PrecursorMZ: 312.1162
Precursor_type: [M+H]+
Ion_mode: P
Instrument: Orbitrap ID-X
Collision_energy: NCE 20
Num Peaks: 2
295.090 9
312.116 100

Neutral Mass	311.1092
Candidate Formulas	C17H17N3OS (-1.0 ppm), C11H16F3N3O4 (-1.2 ppm), C12H20F2NO4P (-2.8 ppm), C18H18NO2P (+4.5 ppm), C14H18FN3O2S (-4.7 ppm); 19 CHNOPSFCl formulas within 5 ppm
Formula	C17H17N3OS
Fragments	295.090 C17H15N2OS+
Neutral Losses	H3N (ammonia) to 295.090
Smiles	Nn1c(Cc2ccccc2)nc2sc3c(c2c1=O)CCCC3
